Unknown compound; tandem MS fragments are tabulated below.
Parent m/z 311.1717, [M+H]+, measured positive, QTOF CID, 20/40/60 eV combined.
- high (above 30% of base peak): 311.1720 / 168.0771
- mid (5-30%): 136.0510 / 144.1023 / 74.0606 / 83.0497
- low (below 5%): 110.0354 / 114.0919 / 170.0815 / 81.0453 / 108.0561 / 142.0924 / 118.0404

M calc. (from [M+H]+): 311.1717 - 1.0073 = 310.1644 Da
Accurate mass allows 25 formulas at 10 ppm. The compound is C14H22N4O4 (+1.0 ppm, 6 rings plus double bonds).
So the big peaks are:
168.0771 C7H10N3O2+, loss of C7H13NO2
144.1023 C7H14NO2+, loss of C7H9N3O2
136.0510 C6H6N3O+, loss of C8H17NO3
114.0919 C6H12NO+, loss of C8H11N3O3
110.0354 C4H4N3O+, loss of C10H19NO3
83.0497 C5H7O+, loss of C9H16N4O3
74.0606 C3H8NO+, loss of C11H15N3O3
Assign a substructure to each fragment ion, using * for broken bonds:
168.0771 *C(=O)Nc1ccn(CCOC)n1
144.1023 *N1CCOC2(CCOC2)C1
136.0510 *CCn1ccc(NC(*)=O)n1
110.0354 *C(=O)Nc1ccn(*)n1
Answer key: N-[1-(2-methoxyethyl)-1H-pyrazol-3-yl]-2,6-dioxa-9-azaspiro[4.5]decane-9-carboxamide (C14H22N4O4); SMILES COCCn1ccc(NC(=O)N2CCOC3(CCOC3)C2)n1
